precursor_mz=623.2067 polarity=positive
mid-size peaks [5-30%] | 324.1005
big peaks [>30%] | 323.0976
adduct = [2M+Na]+
formula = C14H15F3N2O2
precursor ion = C28H30F6N4NaO4+
instrument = Bruker timsTOF Pro 2
collision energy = 20/40/60 eV combined
ccs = 224.4
